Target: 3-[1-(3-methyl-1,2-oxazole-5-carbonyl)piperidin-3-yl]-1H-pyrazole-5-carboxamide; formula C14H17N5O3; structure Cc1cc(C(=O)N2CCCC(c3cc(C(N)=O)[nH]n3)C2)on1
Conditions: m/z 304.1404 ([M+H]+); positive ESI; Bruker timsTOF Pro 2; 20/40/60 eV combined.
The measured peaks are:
MZ 77.039 INT 74
MZ 79.054 INT 44
MZ 82.029 INT 150 [C4H4NO+]
MZ 91.055 INT 28
MZ 103.055 INT 33
MZ 110.024 INT 59 [C5H4NO2+]
MZ 120.082 INT 31 [C8H10N+]
MZ 148.076 INT 29 [C9H10NO+]
MZ 161.072 INT 56 [C9H9N2O+]
MZ 176.079 INT 29
MZ 178.099 INT 50 [C9H12N3O+]
MZ 204.078 INT 67 [C10H10N3O2+]
MZ 287.115 INT 1000 [C14H15N4O3+]
MZ 304.142 INT 132 [C14H18N5O3+]
